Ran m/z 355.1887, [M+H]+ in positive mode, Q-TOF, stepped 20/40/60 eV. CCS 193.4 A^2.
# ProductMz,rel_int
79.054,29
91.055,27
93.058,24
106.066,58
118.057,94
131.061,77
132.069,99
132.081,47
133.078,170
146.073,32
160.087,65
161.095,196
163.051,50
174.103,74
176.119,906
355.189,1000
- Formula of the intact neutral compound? C18H22N6O2
- Index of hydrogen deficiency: 11
- SMILES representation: CNC(=O)c1ccc(C(=O)N2CCCC2c2ccc(N(C)C)nn2)cn1
